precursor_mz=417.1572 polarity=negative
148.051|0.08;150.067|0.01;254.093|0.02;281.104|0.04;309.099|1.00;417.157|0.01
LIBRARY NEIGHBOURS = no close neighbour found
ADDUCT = [M-H]-
FORMULA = C23H22N4O4
RDBE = 15
GROUPS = amide; carbamate; benzene ring; pyrimidine
SMILES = c12nc[nH]c(=O)c1CCN(C(=O)c1ccc(CNC(=O)OCc3ccccc3)cc1)C2
INSTRUMENT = Orbitrap ID-X
COLLISION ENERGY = NCE 30%
